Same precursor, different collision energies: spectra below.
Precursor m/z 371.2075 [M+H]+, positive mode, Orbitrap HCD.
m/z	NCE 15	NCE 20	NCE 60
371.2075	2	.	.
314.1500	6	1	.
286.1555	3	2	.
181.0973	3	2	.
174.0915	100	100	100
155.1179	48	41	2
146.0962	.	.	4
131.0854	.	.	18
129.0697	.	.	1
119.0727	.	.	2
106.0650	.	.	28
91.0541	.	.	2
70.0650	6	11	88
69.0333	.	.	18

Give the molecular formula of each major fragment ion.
174.0915 C11H12NO+; 155.1179 C8H15N2O+; 131.0854 C10H11+; 106.0650 C7H8N+; 70.0650 C4H8N+; 69.0333 C4H5O+
Give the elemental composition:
C20H26N4O3
Report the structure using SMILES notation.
O=C(NC1CC1)C1CCCN1C(=O)NCc1ccc(N2CCCC2=O)cc1
